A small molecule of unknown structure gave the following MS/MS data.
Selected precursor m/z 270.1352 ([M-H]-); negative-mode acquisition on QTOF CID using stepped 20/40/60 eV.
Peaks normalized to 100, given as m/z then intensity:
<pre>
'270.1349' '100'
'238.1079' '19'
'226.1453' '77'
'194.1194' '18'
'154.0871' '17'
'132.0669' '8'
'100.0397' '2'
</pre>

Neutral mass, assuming [M-H]-: 270.1352 + 1.0073 = 271.1425 Da.
Formula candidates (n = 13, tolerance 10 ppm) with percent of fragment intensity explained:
C13H21NO5 +1.9 ppm, 100%
C10H22FNO6 -2.4 ppm, 73%
C8H22ClN5O3 +5.0 ppm, 87%
C7H22N5O4P +5.7 ppm, 100%
Equal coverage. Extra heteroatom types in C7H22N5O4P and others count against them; C13H21NO5 stands (+1.9 ppm, RDBE 4).
Fragment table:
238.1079 C12H16NO4-, loss of methanol (CH4O)
226.1453 C12H20NO3-, loss of carbon dioxide (CO2)
194.1194 C11H16NO2-, loss of C2H4O3
154.0871 C8H12NO2-, loss of C5H8O3
132.0669 C5H10NO3-, loss of C8H10O2
Structure: COCC(OC)C(=O)N1CC2CCCC2(C(=O)O)C1 (C13H21NO5).
